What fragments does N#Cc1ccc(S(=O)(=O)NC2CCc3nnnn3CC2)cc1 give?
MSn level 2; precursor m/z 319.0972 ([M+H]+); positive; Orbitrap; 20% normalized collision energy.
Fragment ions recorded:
67.0540 29 C5H7+
79.0210 61
94.0649 94
109.0758 65
110.0837 43
140.0706 26
162.9736 309
165.9958 48 C7H4NO2S+
180.9841 999
183.0223 57 C7H7N2O2S+
198.9945 198
204.0000 34
276.0803 164
319.0968 314 C13H15N6O2S+
